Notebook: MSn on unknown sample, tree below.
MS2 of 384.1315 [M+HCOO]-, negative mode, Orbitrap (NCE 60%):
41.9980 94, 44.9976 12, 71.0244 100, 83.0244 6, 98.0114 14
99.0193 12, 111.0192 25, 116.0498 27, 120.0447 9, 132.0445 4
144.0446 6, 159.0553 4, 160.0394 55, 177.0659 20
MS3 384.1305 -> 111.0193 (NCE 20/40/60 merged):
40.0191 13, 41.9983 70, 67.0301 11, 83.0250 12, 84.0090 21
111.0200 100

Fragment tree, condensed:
C18H18N5O5- -(C14H15N3O3)-> C4H3N2O2-
Question: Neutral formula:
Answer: C17H17N5O3
Question: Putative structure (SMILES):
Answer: Cn1cccc1-c1noc(CNC(=O)CNC(=O)c2ccccc2)n1
